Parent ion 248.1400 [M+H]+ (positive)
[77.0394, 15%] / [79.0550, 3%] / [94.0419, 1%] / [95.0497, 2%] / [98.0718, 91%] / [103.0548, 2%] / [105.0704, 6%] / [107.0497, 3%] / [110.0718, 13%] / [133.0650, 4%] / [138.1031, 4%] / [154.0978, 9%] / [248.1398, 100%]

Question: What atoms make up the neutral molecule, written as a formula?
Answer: C13H17N3O2
Question: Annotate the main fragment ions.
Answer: 110.0718 C5H8N3+, 98.0718 C4H8N3+, 77.0394 C6H5+
Question: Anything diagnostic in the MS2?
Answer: 77.0394 = phenyl
Question: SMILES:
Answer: Cc1nc(C)n(CC(O)COc2ccccc2)n1
Question: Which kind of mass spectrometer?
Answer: Bruker timsTOF Pro 2
Question: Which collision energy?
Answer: 20/40/60 eV combined
Question: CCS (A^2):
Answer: 159.5
